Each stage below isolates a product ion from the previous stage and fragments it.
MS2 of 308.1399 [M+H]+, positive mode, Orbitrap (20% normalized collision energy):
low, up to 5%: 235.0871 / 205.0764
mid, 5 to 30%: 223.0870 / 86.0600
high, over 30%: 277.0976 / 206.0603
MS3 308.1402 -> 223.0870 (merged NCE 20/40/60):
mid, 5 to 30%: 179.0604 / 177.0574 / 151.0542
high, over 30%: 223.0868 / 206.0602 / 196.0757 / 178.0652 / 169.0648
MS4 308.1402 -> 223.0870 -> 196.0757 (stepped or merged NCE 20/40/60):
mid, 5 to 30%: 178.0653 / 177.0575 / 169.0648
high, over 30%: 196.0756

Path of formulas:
C18H18N3O2+ -(C4H7NO)-> C14H11N2O+ -(CHN)-> C13H10NO+
formula	C18H17N3O2
smiles	CNC(=O)CCNC(=O)c1ccccc1-c1ccccc1C#N
